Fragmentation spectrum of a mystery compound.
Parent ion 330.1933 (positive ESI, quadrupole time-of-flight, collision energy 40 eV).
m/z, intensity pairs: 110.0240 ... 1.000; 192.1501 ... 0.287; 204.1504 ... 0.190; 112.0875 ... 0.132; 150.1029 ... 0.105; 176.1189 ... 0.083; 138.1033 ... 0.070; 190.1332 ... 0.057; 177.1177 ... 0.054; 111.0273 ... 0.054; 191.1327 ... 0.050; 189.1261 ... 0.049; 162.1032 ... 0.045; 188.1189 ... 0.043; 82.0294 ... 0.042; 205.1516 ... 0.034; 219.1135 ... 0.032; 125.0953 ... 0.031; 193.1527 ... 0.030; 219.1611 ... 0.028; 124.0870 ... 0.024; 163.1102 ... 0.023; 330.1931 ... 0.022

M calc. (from [M+H]+): 330.1933 - 1.0073 = 329.1860 Da
Candidate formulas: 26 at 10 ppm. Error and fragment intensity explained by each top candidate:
C14H24FN5O3 -0.9 ppm, 98%
C15H28N3O3P -2.4 ppm, 91%
C17H23N5O2 +2.6 ppm, 96%
C12H24ClN9 +5.2 ppm, 92%
C14H27N5O2S -7.7 ppm, 97%
Result: C17H23N5O2 (+2.6 ppm, RDBE 9). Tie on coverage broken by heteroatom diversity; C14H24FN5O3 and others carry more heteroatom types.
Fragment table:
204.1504 C12H18N3+, loss of C5H6N2O2
192.1501 C11H18N3+, loss of C6H6N2O2
176.1189 C10H14N3+, loss of C7H10N2O2
150.1029 C8H12N3+, loss of C9H12N2O2
138.1033 C7H12N3+, loss of C10H12N2O2
112.0875 C5H10N3+, loss of C12H14N2O2
110.0240 C5H4NO2+, loss of C12H20N4
Proposed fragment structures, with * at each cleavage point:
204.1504 *CC(c1nc(C(C)C)n[nH]1)C(C*)C1CC1
176.1189 *C(c1nc(C(C)C)n[nH]1)C(*)C1CC1
138.1033 *CC(*)c1nc(C(C)C)n[nH]1
112.0875 *c1nc(C(C)C)n[nH]1
The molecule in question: 5-[(3R,4R)-4-cyclopropyl-1-(2-methyl-1,3-oxazole-4-carbonyl)pyrrolidin-3-yl]-3-(propan-2-yl)-1H-1,2,4-triazole (C17H23N5O2), SMILES Cc1nc(C(=O)N2CC(c3nc(C(C)C)n[nH]3)C(C3CC3)C2)co1.
